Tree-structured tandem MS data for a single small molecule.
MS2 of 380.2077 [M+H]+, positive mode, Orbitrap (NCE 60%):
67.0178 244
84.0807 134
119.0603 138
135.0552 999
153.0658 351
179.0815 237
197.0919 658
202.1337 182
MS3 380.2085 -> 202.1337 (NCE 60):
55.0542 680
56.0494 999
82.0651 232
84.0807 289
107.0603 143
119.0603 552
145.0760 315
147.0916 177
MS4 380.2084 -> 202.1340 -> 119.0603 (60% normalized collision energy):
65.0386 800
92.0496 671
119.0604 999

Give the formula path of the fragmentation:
C21H26N5O2+ -(C9H10N2O2)-> C12H16N3+ -(C5H9N)-> C7H7N2+
Elemental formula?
C21H25N5O2
Give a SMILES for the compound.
CC1Cc2c(C(=O)N3CCC(c4c[nH]c5ncccc45)CC3)n[nH]c2C(C)O1
